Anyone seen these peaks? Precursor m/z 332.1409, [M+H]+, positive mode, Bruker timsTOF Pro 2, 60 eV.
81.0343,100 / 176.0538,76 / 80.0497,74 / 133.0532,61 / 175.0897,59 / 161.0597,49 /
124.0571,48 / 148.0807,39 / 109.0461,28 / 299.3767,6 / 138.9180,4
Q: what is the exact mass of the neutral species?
331.1332
What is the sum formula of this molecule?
C17H18FN3O3
Informative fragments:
109.0461 = fluorobenzyl
Compound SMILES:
CN(C(=O)c1ccc(CN)o1)C1CCN(c2ccccc2F)C1=O
